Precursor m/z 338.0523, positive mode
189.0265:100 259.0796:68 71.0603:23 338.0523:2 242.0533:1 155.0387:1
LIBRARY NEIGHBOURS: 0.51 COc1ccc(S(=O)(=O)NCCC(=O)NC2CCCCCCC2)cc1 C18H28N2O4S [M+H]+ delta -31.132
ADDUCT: [M+H]+
NEUTRAL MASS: 337.0449
FORMULA: C8H15N7O2S3
FRAGMENTS: 259.0796 C8H15N6S2+, 189.0265 C5H9N4S2+, 71.0603 C3H7N2+
SMILES: NC(N)=Nc1nc(CSCCC(N)=NS(N)(=O)=O)cs1
NAME: famotidine
INSTRUMENT: Orbitrap ID-X
COLLISION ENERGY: NCE 15
